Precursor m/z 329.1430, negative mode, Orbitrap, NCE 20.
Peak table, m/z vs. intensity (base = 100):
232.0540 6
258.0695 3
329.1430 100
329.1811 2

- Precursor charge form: [M-H]-
- Uncharged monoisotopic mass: 330.1514
- what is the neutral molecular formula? C17H22N4OS
- Putative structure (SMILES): Cc1ccccc1Cc1n[nH]c(SCCN2CCCC2)nc1=O
